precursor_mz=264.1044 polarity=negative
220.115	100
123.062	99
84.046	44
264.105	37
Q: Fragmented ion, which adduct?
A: [M-H]-
Q: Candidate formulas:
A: C14H16FNO3 (+1.0 ppm), C12H18F3NS (+1.8 ppm), C8H17FN5O2P (+4.9 ppm); 16 CHNOPSFCl formulas within 10 ppm
Q: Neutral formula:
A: C14H16FNO3
Q: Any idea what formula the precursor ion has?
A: C14H15FNO3-
Q: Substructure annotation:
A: carboxylic acid, amide, benzene ring, aryl fluoride
Q: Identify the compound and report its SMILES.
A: Cc1cc(F)ccc1CCNC(=O)C1(C(=O)O)CC1
Q: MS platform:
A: Bruker timsTOF Pro 2
Q: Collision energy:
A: 20/40/60 eV combined
Q: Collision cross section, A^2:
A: 166.2
